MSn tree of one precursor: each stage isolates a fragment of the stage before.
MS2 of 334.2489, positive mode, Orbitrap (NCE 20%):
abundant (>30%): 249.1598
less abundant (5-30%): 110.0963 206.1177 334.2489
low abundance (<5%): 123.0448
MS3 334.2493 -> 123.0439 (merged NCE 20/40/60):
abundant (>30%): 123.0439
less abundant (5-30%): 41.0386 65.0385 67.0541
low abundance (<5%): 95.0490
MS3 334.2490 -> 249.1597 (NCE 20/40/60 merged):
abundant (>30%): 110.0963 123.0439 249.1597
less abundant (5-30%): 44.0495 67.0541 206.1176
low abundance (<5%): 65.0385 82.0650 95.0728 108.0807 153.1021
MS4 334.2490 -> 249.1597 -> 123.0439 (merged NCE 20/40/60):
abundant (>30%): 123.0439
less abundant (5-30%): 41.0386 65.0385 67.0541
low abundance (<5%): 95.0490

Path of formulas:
C19H32N3O2+ -(C12H25N3)-> C7H7O2+
C19H32N3O2+ -(C5H11N)-> C14H21N2O2+ -(C7H14N2)-> C7H7O2+
ADDUCT	[M+H]+
FORMULA	C19H31N3O2
SMILES	Cc1cc(C)c(C(=O)NCC2(N3CCCCC3)CCN(C)CC2)o1
